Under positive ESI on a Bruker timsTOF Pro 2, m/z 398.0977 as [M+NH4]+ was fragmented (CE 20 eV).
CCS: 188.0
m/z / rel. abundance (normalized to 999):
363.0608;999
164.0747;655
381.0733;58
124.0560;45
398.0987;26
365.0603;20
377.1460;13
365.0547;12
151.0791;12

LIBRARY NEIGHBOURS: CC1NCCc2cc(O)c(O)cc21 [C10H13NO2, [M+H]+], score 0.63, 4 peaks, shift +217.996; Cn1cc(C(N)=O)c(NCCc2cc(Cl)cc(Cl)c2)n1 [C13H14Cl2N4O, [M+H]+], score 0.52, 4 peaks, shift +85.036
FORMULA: C17H14F2N2O4S
GROUPS: carboxylic acid, aniline nitrogen, nitrile, sulfonamide, benzene ring, aryl fluoride
SMILES: Cc1c(F)cc(C(=O)O)cc1S(=O)(=O)N(CCC#N)c1ccc(F)cc1
